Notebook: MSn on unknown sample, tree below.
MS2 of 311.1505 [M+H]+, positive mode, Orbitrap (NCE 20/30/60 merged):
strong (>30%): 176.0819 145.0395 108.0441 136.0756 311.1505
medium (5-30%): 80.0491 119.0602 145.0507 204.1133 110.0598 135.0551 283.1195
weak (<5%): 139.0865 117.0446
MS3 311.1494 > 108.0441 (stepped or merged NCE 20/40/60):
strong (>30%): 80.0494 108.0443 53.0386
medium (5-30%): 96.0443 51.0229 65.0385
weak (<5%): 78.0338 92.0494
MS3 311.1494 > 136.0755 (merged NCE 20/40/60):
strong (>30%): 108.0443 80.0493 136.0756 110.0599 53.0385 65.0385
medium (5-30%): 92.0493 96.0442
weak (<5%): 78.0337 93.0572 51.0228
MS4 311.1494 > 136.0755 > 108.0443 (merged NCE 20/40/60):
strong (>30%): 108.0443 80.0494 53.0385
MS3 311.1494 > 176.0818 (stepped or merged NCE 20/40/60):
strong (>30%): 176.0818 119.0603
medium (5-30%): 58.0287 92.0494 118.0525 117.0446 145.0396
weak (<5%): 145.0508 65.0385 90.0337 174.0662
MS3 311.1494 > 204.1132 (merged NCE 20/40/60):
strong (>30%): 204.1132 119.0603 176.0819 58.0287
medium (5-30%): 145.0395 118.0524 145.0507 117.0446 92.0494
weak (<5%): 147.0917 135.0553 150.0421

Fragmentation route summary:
C17H19N4O2+ -(C11H13N3O)-> C6H6NO+
C17H19N4O2+ -(C9H9N3O)-> C8H10NO+ -(C2H4)-> C6H6NO+
C17H19N4O2+ -(C8H9NO)-> C9H10N3O+
Question: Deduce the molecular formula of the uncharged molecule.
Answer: C17H18N4O2
Question: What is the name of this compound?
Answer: N-[(2-ETHOXYPYRIDIN-3-YL)METHYL]-N-METHYL-1H-1,3-BENZODIAZOLE-5-CARBOXAMIDE
Question: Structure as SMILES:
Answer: CCOc1ncccc1CN(C)C(=O)c1ccc2nc[nH]c2c1
